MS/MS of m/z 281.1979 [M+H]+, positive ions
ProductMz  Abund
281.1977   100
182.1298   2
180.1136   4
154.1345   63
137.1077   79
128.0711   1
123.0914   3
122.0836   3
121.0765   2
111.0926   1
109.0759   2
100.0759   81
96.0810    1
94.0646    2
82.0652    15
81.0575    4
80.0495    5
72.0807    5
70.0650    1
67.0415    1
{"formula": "C14H24N4O2", "smiles": "Cc1nn(C)c(C)c1CCNC(=O)C1NCCOC1C", "instrument": "Bruker timsTOF Pro 2", "collision_energy": "20/40/60 eV combined", "ccs": "159.0"}
